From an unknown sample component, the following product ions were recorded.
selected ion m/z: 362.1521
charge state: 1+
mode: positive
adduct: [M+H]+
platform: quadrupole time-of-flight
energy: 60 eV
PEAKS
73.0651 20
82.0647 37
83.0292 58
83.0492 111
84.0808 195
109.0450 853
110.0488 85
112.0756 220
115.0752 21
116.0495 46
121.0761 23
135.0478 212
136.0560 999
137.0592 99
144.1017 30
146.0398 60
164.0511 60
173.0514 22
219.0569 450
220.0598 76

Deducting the [M+H]+ adduct from the precursor gives 362.1521 - 1.0073 = 361.1448 Da.
The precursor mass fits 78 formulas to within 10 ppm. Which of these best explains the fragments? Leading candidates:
C15H21F2N3O5 -0.3 ppm, 96%
C11H20FN9O2S +1.0 ppm, 99%
C18H20FN3O4 +2.9 ppm, 100%
C16H22F3N3OS +3.5 ppm, 99%
Tie-break: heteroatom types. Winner C18H20FN3O4 (+2.9 ppm, RDBE 10); runner-up C11H20FN9O2S needs more element kinds.
Assigned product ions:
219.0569 C11H8FN2O2+, loss of C7H13NO2
144.1017 C7H14NO2+, loss of C11H7FN2O2
112.0756 C6H10NO+, loss of C12H11FN2O3
109.0450 C7H6F+, loss of C11H15N3O4; fluorobenzyl
84.0808 C5H10N+, loss of C13H11FN2O4
83.0492 C5H7O+, loss of C13H14FN3O3
82.0647 C5H8N+, loss of C13H13FN2O4
Fragment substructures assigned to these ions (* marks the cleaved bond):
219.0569 *C(=O)c1nn(-c2ccc(F)cc2C)cc1O
144.1017 *N1CC(C)C(C(=O)OC)C1
109.0450 *c1ccc(F)cc1C
84.0808 *C1CN(*)CC1C
This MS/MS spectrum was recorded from COC(=O)C1CN(C(=O)c2nn(-c3ccc(F)cc3C)cc2O)CC1C, which has the formula C18H20FN3O4.
